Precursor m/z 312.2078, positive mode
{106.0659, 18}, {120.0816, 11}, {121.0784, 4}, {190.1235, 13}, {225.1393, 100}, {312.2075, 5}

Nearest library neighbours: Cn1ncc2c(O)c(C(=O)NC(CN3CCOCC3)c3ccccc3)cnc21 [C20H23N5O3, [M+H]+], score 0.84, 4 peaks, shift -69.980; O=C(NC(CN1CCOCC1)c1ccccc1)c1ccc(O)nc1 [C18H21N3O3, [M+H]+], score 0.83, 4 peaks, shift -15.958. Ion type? [M+H]+. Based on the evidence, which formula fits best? C19H25N3O. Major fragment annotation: 225.1393 C15H17N2+, 190.1235 C12H16NO+, 121.0784 C7H9N2+, 120.0816 C8H10N+, 106.0659 C7H8N+. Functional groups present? secondary amine; tertiary amine; benzene ring; pyridine; morpholine. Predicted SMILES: CC(NCC(c1ccccc1)N1CCOCC1)c1ccncc1. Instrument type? Bruker timsTOF Pro 2. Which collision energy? 20 eV. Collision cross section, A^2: 173.2.
